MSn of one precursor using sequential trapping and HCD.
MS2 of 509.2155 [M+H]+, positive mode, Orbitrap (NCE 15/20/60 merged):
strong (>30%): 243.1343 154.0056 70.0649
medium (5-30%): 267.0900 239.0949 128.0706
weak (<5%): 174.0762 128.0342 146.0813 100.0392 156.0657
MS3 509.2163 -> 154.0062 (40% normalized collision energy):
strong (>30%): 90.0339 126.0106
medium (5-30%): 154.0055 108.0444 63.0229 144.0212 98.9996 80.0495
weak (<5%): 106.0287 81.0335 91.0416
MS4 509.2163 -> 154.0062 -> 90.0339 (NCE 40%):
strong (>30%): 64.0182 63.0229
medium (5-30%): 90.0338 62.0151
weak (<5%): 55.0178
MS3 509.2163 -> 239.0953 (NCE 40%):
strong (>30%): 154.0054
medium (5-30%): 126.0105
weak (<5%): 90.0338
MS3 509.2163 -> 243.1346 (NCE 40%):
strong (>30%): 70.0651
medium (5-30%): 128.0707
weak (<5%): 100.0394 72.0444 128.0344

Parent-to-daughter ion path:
C24H34ClN4O6+ -(C17H29N3O5)-> C7H5ClNO+ -(CHClO)-> C6H4N+
C24H34ClN4O6+ -(C12H18N2O5)-> C12H16ClN2O+
C24H34ClN4O6+ -(C13H15ClN2O2)-> C11H19N2O4+
- Empirical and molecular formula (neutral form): C24H33ClN4O6
- Tentative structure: CCOC1OC(=O)CC1NC(=O)C1CCCN1C(=O)C(NC(=O)c1ccc(N)c(Cl)c1)C(C)(C)C
- Which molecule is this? Belnacasan
